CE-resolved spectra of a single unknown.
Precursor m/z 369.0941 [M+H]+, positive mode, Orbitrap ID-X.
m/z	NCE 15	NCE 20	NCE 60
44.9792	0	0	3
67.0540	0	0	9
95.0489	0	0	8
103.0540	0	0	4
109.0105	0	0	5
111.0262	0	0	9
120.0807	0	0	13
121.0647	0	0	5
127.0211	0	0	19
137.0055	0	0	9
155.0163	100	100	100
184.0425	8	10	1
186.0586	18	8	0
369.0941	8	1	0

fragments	186.0586 C8H12NO2S+, 184.0425 C8H10NO2S+, 155.0163 C7H7O2S+, 127.0211 C6H7OS+
formula	C16H20N2O4S2
smiles	Cc1sc(C(=O)O)cc1CN(C)C(C)c1ccc(S(N)(=O)=O)cc1
